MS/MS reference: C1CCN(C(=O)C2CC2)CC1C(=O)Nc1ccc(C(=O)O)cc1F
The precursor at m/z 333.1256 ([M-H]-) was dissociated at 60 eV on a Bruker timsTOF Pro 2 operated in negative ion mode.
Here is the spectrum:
89.0261 13
90.0345 7 C6H4N-
102.0341 11
110.0402 15 C6H5FN-
118.0293 100 C7H4NO-
132.0453 11 C8H6NO-
157.0524 35
172.0764 65 C11H10NO-
Ion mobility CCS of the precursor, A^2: 269.1
